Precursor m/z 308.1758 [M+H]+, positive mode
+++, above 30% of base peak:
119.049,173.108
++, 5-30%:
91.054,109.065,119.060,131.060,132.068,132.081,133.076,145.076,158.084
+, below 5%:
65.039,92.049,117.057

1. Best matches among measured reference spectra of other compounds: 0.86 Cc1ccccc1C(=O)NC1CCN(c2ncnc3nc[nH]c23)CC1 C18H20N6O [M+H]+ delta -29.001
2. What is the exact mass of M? 307.1685
3. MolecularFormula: C19H21N3O
4. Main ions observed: 173.108 C11H13N2+, 119.049 C8H7O+, 91.054 C7H7+
5. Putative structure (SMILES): CCCn1c(CNC(=O)c2cccc(C)c2)nc2ccccc21
6. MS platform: Orbitrap ID-X
7. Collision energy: 60% (normalized)
